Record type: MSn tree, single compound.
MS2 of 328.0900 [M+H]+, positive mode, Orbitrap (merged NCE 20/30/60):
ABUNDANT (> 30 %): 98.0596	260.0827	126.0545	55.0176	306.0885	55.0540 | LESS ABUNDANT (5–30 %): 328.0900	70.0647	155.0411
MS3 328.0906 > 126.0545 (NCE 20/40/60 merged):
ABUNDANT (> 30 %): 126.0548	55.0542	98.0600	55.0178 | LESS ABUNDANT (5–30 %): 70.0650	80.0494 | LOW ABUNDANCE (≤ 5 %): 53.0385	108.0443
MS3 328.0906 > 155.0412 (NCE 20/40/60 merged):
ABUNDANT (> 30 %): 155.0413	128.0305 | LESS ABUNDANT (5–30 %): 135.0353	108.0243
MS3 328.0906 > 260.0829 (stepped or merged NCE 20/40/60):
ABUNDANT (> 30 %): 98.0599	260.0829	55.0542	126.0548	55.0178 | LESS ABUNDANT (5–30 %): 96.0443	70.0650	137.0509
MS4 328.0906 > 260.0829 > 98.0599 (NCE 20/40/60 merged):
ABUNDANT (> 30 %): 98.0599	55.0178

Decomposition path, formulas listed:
C14H13F3N3O3+ -(CH2F2O)-> C13H11FN3O2+ -(C8H3FN2O)-> C5H8NO+
1. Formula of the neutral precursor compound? C14H12F3N3O3
2. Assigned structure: O=C1CC(c2nc(-c3cc(OC(F)F)ccc3F)no2)CCN1
